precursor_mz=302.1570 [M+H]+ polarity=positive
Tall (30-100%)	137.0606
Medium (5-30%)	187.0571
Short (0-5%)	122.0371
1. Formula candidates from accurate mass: C15H21F2NO3 (+2.6 ppm), C11H20FN7S (+4.1 ppm), C8H24FN7S2 (-7.1 ppm); 24 CHNOPSFCl formulas within 10 ppm
2. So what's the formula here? C15H21F2NO3
3. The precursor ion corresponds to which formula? C15H22F2NO3+
4. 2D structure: COc1cc(CN2CCC(CO)CC2)ccc1OC(F)F
5. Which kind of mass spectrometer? Bruker timsTOF Pro 2
6. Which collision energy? 40 eV
7. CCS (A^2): 170.2
